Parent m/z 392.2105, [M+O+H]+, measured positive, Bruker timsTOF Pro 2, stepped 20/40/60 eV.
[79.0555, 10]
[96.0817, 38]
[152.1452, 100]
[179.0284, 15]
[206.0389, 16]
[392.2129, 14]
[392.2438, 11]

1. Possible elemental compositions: C18H31ClFN3O2 (-1.5 ppm), C19H29N5OS (-2.6 ppm), C22H25N5O (+6.4 ppm); 44 CHNOPSFCl formulas within 10 ppm
2. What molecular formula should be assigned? C19H29N5OS
3. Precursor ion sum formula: C19H30N5O2S+
4. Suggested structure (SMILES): CCc1csc(-n2cc(C(=O)NCC3CCCN(CC(C)C)C3)cn2)n1
